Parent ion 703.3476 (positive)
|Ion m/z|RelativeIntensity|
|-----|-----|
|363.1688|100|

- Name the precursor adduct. [2M+Na]+
- Formula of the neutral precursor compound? C20H24N2O3
- Ion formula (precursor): C40H48N4NaO6+
- Top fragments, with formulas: 363.1688 C20H24N2NaO3+
- Instrument: Bruker timsTOF Pro 2
- Collision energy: 20/40/60 eV combined
- CCS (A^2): 259.7
